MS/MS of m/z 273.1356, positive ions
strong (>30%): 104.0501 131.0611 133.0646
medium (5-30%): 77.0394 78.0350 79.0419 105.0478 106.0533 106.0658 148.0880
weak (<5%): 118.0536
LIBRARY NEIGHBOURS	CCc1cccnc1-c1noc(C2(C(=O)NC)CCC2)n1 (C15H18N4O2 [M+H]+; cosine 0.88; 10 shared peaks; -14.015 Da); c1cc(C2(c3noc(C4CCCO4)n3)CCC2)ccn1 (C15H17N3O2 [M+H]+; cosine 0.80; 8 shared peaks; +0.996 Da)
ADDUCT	[M+H]+
CANDIDATE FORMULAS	C9H19F3N4S (+0.3 ppm), C14H16N4O2 (+3.7 ppm), C14H24OS2 (+5.4 ppm), C9H16F4N4O (+8.5 ppm); 20 CHNOPSFCl formulas within 10 ppm
FORMULA	C14H16N4O2
SMILES	CCc1cccnc1-c1noc(C2CN(C(C)=O)C2)n1
INSTRUMENT	Bruker timsTOF Pro 2
COLLISION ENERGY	60 eV
CCS	161.7
